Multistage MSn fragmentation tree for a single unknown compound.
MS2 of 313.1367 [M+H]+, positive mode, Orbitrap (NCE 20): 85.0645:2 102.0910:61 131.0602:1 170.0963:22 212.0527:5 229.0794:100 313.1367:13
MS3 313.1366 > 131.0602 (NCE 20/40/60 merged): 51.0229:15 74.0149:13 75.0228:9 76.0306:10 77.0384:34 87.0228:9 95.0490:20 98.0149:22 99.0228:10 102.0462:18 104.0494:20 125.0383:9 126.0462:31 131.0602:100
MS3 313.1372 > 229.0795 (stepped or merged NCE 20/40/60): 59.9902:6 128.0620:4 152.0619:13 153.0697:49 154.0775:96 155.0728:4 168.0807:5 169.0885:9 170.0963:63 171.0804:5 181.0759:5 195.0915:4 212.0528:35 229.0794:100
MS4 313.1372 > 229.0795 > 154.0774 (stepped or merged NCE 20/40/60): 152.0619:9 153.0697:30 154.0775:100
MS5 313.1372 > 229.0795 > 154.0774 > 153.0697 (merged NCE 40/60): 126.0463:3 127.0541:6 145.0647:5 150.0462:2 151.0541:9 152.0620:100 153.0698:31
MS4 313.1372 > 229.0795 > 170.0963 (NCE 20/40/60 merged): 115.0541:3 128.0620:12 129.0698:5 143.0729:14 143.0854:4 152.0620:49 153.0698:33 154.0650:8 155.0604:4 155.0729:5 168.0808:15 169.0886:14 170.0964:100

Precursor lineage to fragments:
C18H21N2OS+ -(C5H8O)-> C13H13N2S+ -(CH3N2S)-> C12H10+ -(H)-> C12H9+
C18H21N2OS+ -(C5H8O)-> C13H13N2S+ -(CHNS)-> C12H12N+
formula	C18H20N2OS
smiles	CC(C)CC(=O)NC(=S)Nc1ccc2c3c(cccc13)CC2
name	N-(1,2-dihydroacenaphthylen-5-ylcarbamothioyl)-3-methylbutanamide
